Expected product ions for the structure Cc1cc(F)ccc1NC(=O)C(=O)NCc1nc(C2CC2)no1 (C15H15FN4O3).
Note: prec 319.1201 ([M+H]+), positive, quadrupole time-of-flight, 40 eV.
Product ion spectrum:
strong (>30%): 124.057 [C7H7FN+] 152.051 [C8H7FNO+]
medium (5-30%): 83.060 [C4H7N2+] 109.040 109.045 [C7H6F+] 111.056 126.072 [C7H9FN+] 136.056 [C8H7FN+]
weak (<5%): 68.050 97.045 [C6H6F+] 111.049 166.061 [C7H8N3O2+]
